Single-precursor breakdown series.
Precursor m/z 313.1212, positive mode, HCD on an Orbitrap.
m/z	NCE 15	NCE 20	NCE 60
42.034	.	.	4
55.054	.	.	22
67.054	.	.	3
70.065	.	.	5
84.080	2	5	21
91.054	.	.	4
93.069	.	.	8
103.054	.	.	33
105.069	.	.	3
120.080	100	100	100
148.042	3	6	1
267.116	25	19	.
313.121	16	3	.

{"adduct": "[M+H]+", "fragments": "267.116 C13H19N2O2S+; 120.080 C8H10N+; 103.054 C8H7+; 84.080 C5H10N+; 55.054 C4H7+", "formula": "C14H20N2O4S", "smiles": "CC1CCCN1S(=O)(=O)NC(Cc1ccccc1)C(=O)O"}
